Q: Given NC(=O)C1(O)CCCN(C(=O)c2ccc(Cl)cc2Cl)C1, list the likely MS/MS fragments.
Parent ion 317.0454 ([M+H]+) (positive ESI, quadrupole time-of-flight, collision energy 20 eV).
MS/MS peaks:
# m/z	intensidade	atribuição
172.9559	1.000	C7H3Cl2O+
272.0248	0.622	C12H12Cl2NO2+
317.0462	0.462	C13H15Cl2N2O3+
127.0872	0.125	C6H11N2O+
299.0350	0.037	C13H13Cl2N2O2+
84.0809	0.035	C5H10N+
110.0607	0.027	C6H8NO+
CCS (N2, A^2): 165.8
